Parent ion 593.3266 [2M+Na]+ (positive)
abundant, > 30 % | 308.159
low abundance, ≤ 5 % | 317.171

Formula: C13H23N3O4
Fragments: 308.159 C13H23N3NaO4+
Instrument: Bruker timsTOF Pro 2
Collision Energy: 20 eV
Ccs: 236.8
